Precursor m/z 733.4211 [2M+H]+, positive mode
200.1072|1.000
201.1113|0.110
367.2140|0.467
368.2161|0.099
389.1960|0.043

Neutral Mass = 366.2056
Formula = C21H26N4O2
Precursor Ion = C42H53N8O4+
Fragments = 367.2140 C21H27N4O2+, 200.1072 C13H14NO+
Rdbe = 11
Smiles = Cc1nc(C2CCCCN2C(=O)c2cccc3c2ccn3CC(C)C)no1
Name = 4-[2-(5-methyl-1,2,4-oxadiazol-3-yl)piperidine-1-carbonyl]-1-(2-methylpropyl)-1H-indole
Instrument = Bruker timsTOF Pro 2
Collision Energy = 40 eV
Ccs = 263.6
